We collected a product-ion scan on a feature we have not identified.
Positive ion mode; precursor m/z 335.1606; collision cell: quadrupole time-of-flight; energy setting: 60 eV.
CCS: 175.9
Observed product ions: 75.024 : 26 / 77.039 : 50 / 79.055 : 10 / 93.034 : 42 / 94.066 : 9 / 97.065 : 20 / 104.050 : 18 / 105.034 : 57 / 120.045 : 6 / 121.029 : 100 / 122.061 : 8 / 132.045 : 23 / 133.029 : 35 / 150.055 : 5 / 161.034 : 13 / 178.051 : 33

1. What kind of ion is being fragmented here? [M+H]+
2. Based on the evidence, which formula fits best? C17H22N2O5
3. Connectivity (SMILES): NC(=O)COc1cccc(C(=O)N2CCOC3(CCCOC3)C2)c1
4. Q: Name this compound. 2-(3-{1,8-dioxa-4-azaspiro[5.5]undecane-4-carbonyl}phenoxy)acetamide
